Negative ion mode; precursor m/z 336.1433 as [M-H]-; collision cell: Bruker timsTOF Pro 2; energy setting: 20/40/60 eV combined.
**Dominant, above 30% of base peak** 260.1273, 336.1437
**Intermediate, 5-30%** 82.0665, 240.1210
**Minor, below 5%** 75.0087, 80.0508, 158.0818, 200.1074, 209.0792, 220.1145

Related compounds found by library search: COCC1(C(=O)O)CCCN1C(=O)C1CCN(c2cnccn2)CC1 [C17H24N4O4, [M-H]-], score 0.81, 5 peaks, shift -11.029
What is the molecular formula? C15H22F3NO4
Which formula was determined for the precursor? C15H21F3NO4-
Major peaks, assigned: 260.1273 C13H17F3NO-, 240.1210 C13H16F2NO-, 158.0818 C7H12NO3-, 82.0665 C5H8N-, 80.0508 C5H6N-
Structural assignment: COCC1(C(=O)O)CCCN1C(=O)C1CCCC(C(F)(F)F)C1
Known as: 2-(methoxymethyl)-1-[3-(trifluoromethyl)cyclohexanecarbonyl]pyrrolidine-2-carboxylic acid
